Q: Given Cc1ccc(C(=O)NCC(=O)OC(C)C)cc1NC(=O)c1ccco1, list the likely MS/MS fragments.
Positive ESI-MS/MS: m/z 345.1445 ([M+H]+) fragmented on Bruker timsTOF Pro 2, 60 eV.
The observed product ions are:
95.0137 999 C5H3O2+
172.0764 298 C11H10NO+
144.0815 271 C10H10N+
200.0718 222 C12H10NO2+
77.0397 218 C6H5+
143.0736 161 C10H9N+
127.0548 145
81.0346 117 C5H5O+
115.0554 92
154.0662 90 C11H8N+
79.0557 89
104.0502 62 C7H6N+
157.0527 60 C10H7NO+
228.0662 59 C13H10NO3+
171.0686 58 C11H9NO+
145.0656 57
117.0711 54
107.0498 48
129.0701 45
182.0609 35 C12H8NO+
CCS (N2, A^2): 189.6
